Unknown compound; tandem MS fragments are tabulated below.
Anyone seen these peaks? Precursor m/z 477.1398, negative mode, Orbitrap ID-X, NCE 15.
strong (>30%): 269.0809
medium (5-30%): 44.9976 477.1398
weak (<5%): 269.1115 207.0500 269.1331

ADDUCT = [M+HCOO]-
NEUTRAL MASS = 432.1420
FORMULA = C22H24O9
RDBE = 11
GROUPS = ketone; alcohol; methoxy; glycoside; benzene ring
SMILES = COc1cc(OC2OC(CO)C(O)C(O)C2O)cc2c1C(=O)CC(c1ccccc1)O2
NAME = 5-MethoxyPinocembroside
